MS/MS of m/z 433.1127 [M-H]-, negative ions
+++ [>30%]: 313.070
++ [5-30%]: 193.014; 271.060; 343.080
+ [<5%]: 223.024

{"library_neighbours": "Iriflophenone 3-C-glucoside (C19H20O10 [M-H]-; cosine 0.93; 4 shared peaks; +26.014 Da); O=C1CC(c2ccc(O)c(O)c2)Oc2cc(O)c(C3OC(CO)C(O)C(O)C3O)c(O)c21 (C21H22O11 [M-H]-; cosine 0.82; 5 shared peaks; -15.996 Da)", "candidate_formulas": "C20H23ClF4N2S (-1.6 ppm), C21H22O10 (-3.0 ppm), C28H19ClN2O (+3.2 ppm); 136 CHNOPSFCl formulas within 5 ppm", "formula": "C21H22O10", "precursor_ion": "C21H21O10-", "groups": "ketone; phenol; alcohol; benzene ring", "smiles": "O=C1CC(c2ccc(O)cc2)Oc2cc(O)c(C3OC(CO)C(O)C(O)C3O)c(O)c21", "name": "Naringenin-6-C-glucoside", "instrument": "Orbitrap ID-X", "collision_energy": "NCE 30%"}
